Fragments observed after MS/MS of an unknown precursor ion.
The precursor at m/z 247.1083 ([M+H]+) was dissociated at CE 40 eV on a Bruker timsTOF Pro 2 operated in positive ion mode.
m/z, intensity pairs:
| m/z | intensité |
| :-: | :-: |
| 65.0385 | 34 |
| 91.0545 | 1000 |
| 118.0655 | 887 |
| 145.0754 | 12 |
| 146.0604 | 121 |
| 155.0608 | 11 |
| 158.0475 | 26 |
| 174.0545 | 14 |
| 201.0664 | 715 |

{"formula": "C13H14N2O3", "groups": "ester; phenol; benzene ring; pyrazole", "smiles": "CCOC(=O)c1nn(-c2ccc(C)cc2)cc1O"}
